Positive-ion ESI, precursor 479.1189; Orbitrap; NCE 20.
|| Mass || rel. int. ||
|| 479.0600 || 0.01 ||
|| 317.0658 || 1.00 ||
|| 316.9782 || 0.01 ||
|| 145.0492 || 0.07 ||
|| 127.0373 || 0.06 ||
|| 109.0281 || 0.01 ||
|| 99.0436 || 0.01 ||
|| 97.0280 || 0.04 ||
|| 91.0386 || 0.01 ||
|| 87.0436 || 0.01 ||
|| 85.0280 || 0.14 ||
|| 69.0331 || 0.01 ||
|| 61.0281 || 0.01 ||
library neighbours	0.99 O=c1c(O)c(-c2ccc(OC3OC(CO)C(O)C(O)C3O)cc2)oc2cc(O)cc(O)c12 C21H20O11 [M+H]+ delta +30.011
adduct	[M+H]+
formula	C22H22O12
fragments	317.0658 C16H13O7+, 145.0492 C6H9O4+, 97.0280 C5H5O2+, 85.0280 C4H5O2+
neutral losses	C6H10O5 (an anhydrohexose) to 317.0658
rdbe	12
np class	Shikimates and Phenylpropanoids; Flavonoids; Flavonols
name	isorhamnetin-3-O-glucoside
smiles	COc1cc(-c2oc3cc(O)cc(O)c3c(=O)c2OC2OC(CO)C(O)C(O)C2O)ccc1O
reported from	Ginkgo biloba, Brassica rapa and others
